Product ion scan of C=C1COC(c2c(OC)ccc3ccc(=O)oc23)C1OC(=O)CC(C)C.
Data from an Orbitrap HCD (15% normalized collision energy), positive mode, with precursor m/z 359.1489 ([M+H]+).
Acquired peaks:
257.0806;100% [C15H13O4+]
229.0858;10% [C14H13O3+]
275.0914;5% [C15H15O5+]
189.0547;3% [C11H9O3+]
187.0389;3% [C11H7O3+]
